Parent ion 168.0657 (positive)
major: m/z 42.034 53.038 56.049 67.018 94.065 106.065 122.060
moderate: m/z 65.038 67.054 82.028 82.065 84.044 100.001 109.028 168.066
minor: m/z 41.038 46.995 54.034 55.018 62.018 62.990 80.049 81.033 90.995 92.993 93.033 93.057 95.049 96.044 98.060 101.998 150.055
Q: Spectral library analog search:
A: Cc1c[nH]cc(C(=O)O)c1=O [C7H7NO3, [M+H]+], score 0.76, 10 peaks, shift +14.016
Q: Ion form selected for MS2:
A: [M+H]+
Q: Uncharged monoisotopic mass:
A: 167.0582
Q: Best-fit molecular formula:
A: C8H9NO3
Q: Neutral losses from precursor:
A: CH2O2 (formic acid (or H2O + CO)) to 122.060
Q: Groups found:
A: carboxylic acid; pyridine
Q: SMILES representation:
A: Cc1cc(=O)c(C(=O)O)cn1C
Q: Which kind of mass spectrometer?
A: Orbitrap ID-X
Q: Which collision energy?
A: 60% (normalized)
